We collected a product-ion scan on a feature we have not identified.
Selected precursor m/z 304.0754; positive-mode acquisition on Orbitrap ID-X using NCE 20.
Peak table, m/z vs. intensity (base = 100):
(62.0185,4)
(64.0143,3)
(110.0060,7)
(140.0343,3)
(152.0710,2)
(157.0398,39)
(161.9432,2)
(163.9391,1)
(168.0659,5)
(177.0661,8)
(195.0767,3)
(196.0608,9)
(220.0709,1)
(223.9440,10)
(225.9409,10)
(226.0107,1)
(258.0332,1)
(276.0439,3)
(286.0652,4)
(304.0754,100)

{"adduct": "[M+H]+", "formula": "C14H13N3O3S", "smiles": "O=C(c1ccc2nccnc2c1)N1CC2CC1CS2(=O)=O"}
